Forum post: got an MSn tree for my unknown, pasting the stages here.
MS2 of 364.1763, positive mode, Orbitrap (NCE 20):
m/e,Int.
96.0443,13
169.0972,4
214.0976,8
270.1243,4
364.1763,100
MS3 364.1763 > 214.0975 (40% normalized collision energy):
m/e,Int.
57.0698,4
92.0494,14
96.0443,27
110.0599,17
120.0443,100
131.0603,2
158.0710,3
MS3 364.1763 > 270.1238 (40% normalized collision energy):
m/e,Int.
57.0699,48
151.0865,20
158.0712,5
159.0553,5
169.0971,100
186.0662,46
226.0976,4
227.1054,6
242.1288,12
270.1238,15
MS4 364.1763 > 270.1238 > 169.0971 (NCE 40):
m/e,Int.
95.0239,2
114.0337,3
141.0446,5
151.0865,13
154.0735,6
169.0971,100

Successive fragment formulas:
C20H22N5O2+ -(C8H10N2O)-> C12H12N3O+
C20H22N5O2+ -(C5H6N2)-> C15H16N3O2+
adduct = [M+H]+
formula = C20H21N5O2
smiles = CC(C)(C)c1cc(C(=O)Nc2cccc(C(=O)Nc3ccncc3)c2)n[nH]1
